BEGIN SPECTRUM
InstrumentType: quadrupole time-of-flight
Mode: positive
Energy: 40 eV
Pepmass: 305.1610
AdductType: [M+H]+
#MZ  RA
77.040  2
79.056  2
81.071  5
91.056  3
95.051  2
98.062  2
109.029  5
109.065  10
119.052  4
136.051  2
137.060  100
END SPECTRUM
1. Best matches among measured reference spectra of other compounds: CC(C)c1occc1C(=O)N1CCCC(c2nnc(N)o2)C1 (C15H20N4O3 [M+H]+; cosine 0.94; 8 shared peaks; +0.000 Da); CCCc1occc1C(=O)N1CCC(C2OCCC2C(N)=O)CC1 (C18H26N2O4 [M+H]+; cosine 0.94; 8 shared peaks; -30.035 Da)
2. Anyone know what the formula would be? C15H20N4O3
3. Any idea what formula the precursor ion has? C15H21N4O3+
4. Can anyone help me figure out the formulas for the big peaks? 137.060 C8H9O2+; 109.065 C7H9O+; 109.029 C6H5O2+; 81.071 C6H9+
5. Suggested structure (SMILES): C(C)(C)c1occc1C(=O)N1CCC(O)(Cn2ccnn2)C1
